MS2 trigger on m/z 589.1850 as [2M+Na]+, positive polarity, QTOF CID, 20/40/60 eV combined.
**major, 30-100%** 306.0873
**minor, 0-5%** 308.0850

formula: C14H18ClNO3
rdbe: 6
